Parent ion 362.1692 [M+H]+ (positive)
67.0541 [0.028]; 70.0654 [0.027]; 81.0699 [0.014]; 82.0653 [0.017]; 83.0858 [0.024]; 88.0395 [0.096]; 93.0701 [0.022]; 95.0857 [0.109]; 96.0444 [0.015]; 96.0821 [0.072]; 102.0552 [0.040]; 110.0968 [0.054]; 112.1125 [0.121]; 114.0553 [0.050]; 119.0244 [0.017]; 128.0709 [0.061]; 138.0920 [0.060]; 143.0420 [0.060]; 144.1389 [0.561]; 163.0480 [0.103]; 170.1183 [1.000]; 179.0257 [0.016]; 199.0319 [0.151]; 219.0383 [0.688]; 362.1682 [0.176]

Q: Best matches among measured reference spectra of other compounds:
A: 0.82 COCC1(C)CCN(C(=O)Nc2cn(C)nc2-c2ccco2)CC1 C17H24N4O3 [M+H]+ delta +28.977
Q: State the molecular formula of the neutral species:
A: C16H22F3N3O3
Q: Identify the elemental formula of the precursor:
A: C16H23F3N3O3+
Q: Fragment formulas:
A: 219.0383 C8H6F3N2O2+, 199.0319 C8H5F2N2O2+, 170.1183 C9H16NO2+, 163.0480 C6H6F3N2+, 144.1389 C8H18NO+, 112.1125 C7H14N+, 96.0821 C6H10N+, 95.0857 C7H11+
Q: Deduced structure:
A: COCC1(C)CCN(C(=O)Nc2cccn(CC(F)(F)F)c2=O)CC1
Q: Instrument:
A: Bruker timsTOF Pro 2
Q: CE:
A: 20/40/60 eV combined
Q: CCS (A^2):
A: 183.0
